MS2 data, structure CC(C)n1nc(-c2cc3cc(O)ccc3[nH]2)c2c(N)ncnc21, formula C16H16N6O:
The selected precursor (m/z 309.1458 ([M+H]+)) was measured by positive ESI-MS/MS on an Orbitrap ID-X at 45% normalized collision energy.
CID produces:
267.099	100	C13H11N6O+
250.072	8	C13H8N5O+
249.088	6	C13H9N6+
239.104	5	C12H11N6+
